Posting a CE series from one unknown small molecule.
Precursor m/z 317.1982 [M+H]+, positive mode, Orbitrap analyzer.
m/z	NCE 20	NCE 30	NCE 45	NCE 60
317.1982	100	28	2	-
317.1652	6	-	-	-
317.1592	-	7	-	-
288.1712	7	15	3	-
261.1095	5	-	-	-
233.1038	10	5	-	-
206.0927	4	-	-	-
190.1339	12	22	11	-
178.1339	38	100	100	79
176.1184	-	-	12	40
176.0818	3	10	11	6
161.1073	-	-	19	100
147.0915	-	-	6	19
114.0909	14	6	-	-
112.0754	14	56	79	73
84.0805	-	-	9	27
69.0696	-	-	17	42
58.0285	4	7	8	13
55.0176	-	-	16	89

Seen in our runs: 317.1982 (C17H25N4O2+) tops the low-energy scan, 161.1073 (C10H13N2+) tops the high-energy scan.
Fragments	288.1712 C16H22N3O2+; 190.1339 C11H16N3+; 178.1339 C10H16N3+; 176.1184 C10H14N3+; 176.0818 C9H10N3O+; 161.1073 C10H13N2+; 147.0915 C9H11N2+; 114.0909 C6H12NO+
Formula	C17H24N4O2
Smiles	C1(C)(C(=O)N2CCC(c3nccc(C)n3)CC2)CCC(=O)NC1
